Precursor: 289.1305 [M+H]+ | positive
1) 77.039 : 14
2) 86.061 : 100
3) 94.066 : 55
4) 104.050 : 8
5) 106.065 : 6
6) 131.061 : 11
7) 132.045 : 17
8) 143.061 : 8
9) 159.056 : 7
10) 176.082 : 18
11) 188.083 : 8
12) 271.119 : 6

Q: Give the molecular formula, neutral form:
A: C14H16N4O3
Q: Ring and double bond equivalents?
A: 9
Q: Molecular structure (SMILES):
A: O=C(Cc1noc(C2CNCCO2)n1)Nc1ccccc1
Q: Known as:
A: 2-{5-[(2R)-morpholin-2-yl]-1,2,4-oxadiazol-3-yl}-N-phenylacetamide
Q: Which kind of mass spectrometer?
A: Bruker timsTOF Pro 2
Q: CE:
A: 40 eV
Q: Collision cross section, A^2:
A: 169.3
